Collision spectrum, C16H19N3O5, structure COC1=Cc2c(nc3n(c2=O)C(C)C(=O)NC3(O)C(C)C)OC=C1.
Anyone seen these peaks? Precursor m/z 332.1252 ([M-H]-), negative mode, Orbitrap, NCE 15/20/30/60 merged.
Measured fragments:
41.9982 41,
176.0224 86,
187.0509 27,
191.0458 90,
203.0458 32,
215.0457 39,
230.0326 16,
231.0402 15,
246.0510 68,
258.0508 100,
260.0664 63,
274.0457 72,
288.0610 37,
289.0688 69,
300.0971 18,
332.1229 83
